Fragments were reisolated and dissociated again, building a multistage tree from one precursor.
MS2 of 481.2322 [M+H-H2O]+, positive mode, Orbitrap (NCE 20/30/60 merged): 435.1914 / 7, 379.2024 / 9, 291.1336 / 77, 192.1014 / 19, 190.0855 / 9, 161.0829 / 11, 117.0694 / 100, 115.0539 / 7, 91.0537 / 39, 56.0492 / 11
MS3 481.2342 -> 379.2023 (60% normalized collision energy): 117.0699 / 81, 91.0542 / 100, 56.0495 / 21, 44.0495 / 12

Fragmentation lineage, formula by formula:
C27H33N2O6+ -(C4H6O3)-> C23H27N2O3+
- Proposed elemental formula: C27H34N2O7
- Compound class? Carboxylic acids and derivatives / Amino acids, peptides, and analogues
- Tentative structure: CCOC(=O)C(CCc1ccccc1)NC(C)C(=O)N1Cc2cc(OC)c(OC)cc2CC1C(=O)O
- Name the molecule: Moexipril
